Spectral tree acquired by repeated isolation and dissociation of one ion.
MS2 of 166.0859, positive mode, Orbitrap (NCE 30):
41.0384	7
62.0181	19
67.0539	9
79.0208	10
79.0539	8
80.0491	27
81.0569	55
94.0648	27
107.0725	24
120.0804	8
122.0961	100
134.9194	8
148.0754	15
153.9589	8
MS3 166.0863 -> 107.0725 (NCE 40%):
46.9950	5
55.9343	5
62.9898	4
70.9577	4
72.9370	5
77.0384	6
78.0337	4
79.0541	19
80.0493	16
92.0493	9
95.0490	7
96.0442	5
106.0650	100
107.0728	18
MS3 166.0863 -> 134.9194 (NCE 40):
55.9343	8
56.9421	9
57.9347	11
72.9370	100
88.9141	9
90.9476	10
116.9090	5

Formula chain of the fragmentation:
C9H12NO2+ -(C2H3O2)-> C7H9N+
1. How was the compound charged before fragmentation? [M+H]+
2. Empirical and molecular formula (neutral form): C9H11NO2
3. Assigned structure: C1(n2ccc(C(=O)O)c2C)CC1
